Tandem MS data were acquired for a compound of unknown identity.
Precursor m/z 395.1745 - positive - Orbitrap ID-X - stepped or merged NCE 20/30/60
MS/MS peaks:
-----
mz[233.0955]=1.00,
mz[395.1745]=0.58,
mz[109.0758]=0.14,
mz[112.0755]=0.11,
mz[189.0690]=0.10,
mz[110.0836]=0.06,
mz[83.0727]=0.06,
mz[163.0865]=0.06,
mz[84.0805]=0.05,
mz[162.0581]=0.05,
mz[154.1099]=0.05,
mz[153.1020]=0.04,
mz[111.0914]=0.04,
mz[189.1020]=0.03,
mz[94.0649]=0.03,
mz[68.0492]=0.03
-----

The [M+H]+ assignment implies a neutral mass of 395.1745 - 1.0073 = 394.1672 Da.
Of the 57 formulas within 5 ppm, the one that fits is C18H26N4O4S (-0.6 ppm, RDBE 8).
Fragment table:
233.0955 C9H17N2O3S+, loss of C9H10N2O
189.0690 C7H13N2O2S+, loss of C11H14N2O2
112.0755 C6H10NO+, loss of C12H17N3O3S
110.0836 C6H10N2+, loss of C12H17N2O4S
109.0758 C6H9N2+, loss of C12H18N2O4S
Fragment-to-structure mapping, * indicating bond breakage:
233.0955 *CCNC(=O)C1CCN(S(C)(=O)=O)CC1
112.0755 *C(=O)C1CCN(*)CC1
110.0836 *Cn1nc(C)c(*)c1C
109.0758 *Cn1nc(C)c(*)c1C
Structure: Cc1nn(CCNC(=O)C2CCN(S(C)(=O)=O)CC2)c(C)c1-c1ccco1 (C18H26N4O4S).
